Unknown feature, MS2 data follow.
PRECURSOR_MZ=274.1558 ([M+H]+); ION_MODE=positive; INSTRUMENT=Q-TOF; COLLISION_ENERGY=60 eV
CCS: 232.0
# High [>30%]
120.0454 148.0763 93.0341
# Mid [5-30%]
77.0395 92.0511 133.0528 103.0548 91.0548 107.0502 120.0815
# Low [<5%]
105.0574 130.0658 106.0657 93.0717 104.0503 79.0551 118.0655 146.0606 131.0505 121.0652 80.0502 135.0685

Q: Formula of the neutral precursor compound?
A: C15H19N3O2
Q: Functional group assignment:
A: aniline nitrogen; benzene ring
Q: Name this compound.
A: 4-[(5-tert-butyl-1,3,4-oxadiazol-2-yl)methyl]-3,4-dihydro-2H-1,4-benzoxazine
Q: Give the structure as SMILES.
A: CC(C)(C)c1nnc(CN2CCOc3ccccc32)o1
